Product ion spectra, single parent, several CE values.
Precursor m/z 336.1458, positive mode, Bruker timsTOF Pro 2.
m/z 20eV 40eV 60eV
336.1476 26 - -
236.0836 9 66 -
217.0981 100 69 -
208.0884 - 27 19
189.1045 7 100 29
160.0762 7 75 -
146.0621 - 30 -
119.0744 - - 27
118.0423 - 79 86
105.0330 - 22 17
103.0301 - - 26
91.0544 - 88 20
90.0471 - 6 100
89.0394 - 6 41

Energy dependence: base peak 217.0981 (C12H13N2O2+) at low CE -> 90.0471 (C7H6+) at high CE.
- Precursor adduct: [M+H]+
- Give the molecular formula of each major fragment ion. 236.0836 C14H10N3O+; 217.0981 C12H13N2O2+; 208.0884 C13H10N3+; 189.1045 C11H13N2O+; 160.0762 C10H10NO+; 146.0621 C9H8NO+; 119.0744 C8H9N+; 105.0330 C7H5O+
- From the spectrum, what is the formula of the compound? C18H17N5O2
- Give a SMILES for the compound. N#Cc1ccnc(NCc2ccc(C(=O)N3CCNC(=O)C3)cc2)c1
